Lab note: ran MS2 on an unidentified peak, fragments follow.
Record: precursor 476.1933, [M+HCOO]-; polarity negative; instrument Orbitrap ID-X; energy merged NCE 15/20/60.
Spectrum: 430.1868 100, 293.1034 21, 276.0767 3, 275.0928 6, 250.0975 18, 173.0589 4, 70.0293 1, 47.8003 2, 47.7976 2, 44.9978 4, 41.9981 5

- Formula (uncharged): C24H25N5O3
- Elucidated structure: C=CC(=O)N1CCCC(n2nc(-c3ccc(Oc4ccccc4)cc3)c(C(N)=O)c2N)C1
- Common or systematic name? Btk inhibitor 2
